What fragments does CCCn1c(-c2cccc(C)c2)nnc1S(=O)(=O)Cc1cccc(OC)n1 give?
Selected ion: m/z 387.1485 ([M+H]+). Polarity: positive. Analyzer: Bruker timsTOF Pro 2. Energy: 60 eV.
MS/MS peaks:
77.039 44 C6H5+
78.034 8 C5H4N+
79.042 30 C5H5N+
79.055 16 C6H7+
91.055 21 C7H7+
92.050 30 C6H6N+
93.058 11 C6H7N+
94.066 40 C6H8N+
106.029 8 C6H4NO+
107.037 40
108.045 16 C6H6NO+
118.066 33
122.061 100 C7H8NO+
133.077 18
138.056 54
160.088 80 C9H10N3+
173.095 12
197.095 9
224.119 7
237.112 10
CCS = 191.6
